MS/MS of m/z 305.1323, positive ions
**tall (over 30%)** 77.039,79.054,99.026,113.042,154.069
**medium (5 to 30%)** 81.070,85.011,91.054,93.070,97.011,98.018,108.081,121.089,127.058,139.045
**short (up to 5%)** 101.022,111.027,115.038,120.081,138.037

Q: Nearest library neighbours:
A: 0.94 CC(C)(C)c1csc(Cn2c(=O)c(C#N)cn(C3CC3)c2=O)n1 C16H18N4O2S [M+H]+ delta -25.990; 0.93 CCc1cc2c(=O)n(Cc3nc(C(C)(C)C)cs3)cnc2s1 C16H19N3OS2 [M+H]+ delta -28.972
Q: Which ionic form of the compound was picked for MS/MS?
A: [M+H]+
Q: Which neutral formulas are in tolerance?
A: C16H20N2O2S (+1.6 ppm), C13H21FN2O3S (-2.2 ppm), C13H18F2N2O4 (+5.1 ppm); 42 CHNOPSFCl formulas within 10 ppm
Q: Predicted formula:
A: C16H20N2O2S
Q: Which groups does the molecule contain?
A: imide; thiazole
Q: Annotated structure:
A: CC(C)(C)c1csc(CN2C(=O)C3CC=CCC3C2=O)n1
Q: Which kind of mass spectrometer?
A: Bruker timsTOF Pro 2
Q: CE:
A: 60 eV
Q: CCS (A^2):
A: 168.7
